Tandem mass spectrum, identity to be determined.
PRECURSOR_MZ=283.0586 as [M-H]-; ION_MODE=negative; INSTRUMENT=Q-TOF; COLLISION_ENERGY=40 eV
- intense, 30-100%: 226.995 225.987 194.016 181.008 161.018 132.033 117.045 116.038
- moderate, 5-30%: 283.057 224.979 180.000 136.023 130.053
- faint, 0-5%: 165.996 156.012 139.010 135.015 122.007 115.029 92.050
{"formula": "C12H16N2O2S2", "groups": "sulfonamide; thioether; benzene ring", "smiles": "CC(C)(C)SCC1=Nc2ccccc2S(=O)(=O)N1"}
